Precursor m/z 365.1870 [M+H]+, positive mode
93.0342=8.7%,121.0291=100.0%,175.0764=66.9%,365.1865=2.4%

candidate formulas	C22H24N2O3 (+2.8 ppm), C17H30FO5P (-4.8 ppm), C17H30F2N2S2 (-5.8 ppm); 58 CHNOPSFCl formulas within 10 ppm
formula	C22H24N2O3
fragments	175.0764 C11H11O2+; 121.0291 C7H5O2+; 93.0342 C6H5O+
smiles	CC(=O)N1CCCN(C(=O)c2ccc(OCC3CC3)cc2)c2ccccc21
name	1-{5-[4-(cyclopropylmethoxy)benzoyl]-2,3,4,5-tetrahydro-1H-1,5-benzodiazepin-1-yl}ethan-1-one
instrument	Bruker timsTOF Pro 2
collision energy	20/40/60 eV combined
